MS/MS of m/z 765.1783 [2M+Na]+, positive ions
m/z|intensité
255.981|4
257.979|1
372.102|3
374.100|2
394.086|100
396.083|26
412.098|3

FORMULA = C17H22ClNO4S
INSTRUMENT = Bruker timsTOF Pro 2
COLLISION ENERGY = 20 eV
CCS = 271.6
